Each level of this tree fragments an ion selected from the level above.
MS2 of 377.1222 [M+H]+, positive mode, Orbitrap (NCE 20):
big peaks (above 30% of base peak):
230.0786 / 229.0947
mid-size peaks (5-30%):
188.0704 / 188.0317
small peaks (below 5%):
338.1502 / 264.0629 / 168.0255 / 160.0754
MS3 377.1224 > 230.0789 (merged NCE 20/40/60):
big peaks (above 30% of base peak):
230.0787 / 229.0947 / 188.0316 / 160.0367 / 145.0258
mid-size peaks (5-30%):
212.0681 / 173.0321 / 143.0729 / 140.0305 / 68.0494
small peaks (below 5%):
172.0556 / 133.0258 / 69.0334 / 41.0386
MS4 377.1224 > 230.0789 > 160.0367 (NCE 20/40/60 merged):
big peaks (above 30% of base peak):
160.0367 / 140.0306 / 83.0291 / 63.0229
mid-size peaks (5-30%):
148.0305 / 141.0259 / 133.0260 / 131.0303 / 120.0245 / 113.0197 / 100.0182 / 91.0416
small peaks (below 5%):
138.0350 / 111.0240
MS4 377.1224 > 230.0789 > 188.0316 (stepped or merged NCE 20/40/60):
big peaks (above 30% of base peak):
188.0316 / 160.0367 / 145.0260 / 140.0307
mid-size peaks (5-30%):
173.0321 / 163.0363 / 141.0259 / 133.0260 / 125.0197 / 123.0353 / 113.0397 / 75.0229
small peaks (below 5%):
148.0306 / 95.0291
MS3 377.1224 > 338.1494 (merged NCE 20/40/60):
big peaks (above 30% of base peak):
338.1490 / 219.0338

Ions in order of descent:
C18H16F3N4O2+ -(C7H5N3O)-> C11H11F3NO+ -(C4H6O)-> C7H5F3N+
C18H16F3N4O2+ -(C7H5N3O)-> C11H11F3NO+ -(C3H6)-> C8H5F3NO+
{"formula": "C18H15F3N4O2", "smiles": "O=C(CCCn1nnc2ccccc2c1=O)Nc1ccc(C(F)(F)F)cc1"}
